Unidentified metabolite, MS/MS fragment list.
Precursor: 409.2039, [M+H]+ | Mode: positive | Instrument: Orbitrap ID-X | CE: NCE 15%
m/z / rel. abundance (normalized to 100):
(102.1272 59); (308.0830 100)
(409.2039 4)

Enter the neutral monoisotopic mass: 408.1962. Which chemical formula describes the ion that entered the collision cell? C23H26FN4O2+. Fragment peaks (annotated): 308.0830 C17H11FN3O2+, 102.1272 C6H16N+. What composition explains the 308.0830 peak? C17H11FN3O2+. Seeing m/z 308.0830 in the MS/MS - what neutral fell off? C6H15N. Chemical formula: C23H25FN4O2. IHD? 13. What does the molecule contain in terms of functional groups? amide, benzene ring, pyrazole, aryl fluoride. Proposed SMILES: CCCN(CCC)C(=O)c1cnn(-c2ccccc2)c1NC(=O)c1cccc(F)c1.
